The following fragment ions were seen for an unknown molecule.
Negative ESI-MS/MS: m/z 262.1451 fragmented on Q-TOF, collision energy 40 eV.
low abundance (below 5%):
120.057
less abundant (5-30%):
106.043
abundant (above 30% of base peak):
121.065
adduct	[M-H]-
formula	C15H21NO3
smiles	Cc1ccc(CC(=O)NC2CCCCC2O)cc1O
name	2-(3-hydroxy-4-methylphenyl)-N-[(1R,2R)-2-hydroxycyclohexyl]acetamide
